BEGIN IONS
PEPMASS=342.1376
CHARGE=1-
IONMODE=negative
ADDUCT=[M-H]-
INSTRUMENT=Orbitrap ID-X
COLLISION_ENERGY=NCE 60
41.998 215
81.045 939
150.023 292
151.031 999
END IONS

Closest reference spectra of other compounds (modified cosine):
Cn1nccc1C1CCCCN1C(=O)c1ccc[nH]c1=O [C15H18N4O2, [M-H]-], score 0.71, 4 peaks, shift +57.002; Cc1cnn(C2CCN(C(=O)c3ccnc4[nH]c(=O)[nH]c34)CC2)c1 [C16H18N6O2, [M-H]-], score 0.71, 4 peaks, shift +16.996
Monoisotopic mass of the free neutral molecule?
343.1445
Which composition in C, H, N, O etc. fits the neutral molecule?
C17H18FN5O2
Which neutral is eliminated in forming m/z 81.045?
C13H12FN3O2
Hallmark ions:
41.998 = cyanate
Elucidated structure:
Cn1cc(C(=O)NC2CCN(c3nc4c(F)cccc4o3)CC2)cn1
